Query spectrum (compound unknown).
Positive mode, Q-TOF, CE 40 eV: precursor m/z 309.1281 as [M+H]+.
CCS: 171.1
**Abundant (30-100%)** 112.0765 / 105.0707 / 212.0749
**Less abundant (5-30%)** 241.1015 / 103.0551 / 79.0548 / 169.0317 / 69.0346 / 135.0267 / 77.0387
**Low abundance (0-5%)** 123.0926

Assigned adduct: [M+H]+. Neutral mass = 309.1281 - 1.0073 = 308.1208 Da.
Mass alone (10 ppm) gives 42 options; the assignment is C15H20N2O3S, error +4.4 ppm, RDBE 7.
Proposed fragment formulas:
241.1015 C11H17N2O2S+, loss of C4H4O
212.0749 C10H14NO2S+, loss of C5H7NO
112.0765 C6H10NO+, loss of C9H11NO2S
105.0707 C8H9+, loss of C7H12N2O3S
103.0551 C8H7+, loss of C7H14N2O3S
ID: C1N(C(=O)C2CC2)CCN1S(=O)(=O)c1ccccc1CC  FORMULA: C15H20N2O3S
